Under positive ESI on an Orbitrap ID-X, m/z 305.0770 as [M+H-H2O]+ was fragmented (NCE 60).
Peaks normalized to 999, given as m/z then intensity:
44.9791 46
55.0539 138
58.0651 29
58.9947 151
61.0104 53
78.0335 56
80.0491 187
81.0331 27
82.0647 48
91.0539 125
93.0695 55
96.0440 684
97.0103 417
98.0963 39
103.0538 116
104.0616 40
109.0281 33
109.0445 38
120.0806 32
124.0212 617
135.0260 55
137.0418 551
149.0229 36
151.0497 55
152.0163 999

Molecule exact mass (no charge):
322.0810
Composition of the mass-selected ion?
C15H17N2OS2+
Peak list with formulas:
152.0163 C7H6NOS+, 137.0418 C8H9S+, 124.0212 C6H6NS+, 97.0103 C5H5S+, 96.0440 C5H6NO+
Which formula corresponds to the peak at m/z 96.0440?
C5H6NO+
Assign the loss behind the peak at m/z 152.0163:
C8H11NS
Neutral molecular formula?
C15H18N2O2S2
RDB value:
8
Moieties:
amide, alcohol, thioether, pyridine, thiophene
Library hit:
N-{2-hydroxy-2-[(thiophen-3-yl)methyl]propyl}-2-(methylsulfanyl)pyridine-3-carboxamide
Compound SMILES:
CSc1ncccc1C(=O)NCC(C)(O)Cc1ccsc1
